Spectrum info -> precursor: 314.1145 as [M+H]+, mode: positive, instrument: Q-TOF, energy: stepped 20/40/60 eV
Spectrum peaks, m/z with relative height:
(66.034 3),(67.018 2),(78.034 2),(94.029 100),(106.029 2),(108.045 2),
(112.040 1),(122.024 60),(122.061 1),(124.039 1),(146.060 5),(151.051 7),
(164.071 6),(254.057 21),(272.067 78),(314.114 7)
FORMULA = C16H15N3O4
SMILES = CC(C)Oc1cccnc1C(=O)Nc1ccc2oc(=O)[nH]c2c1
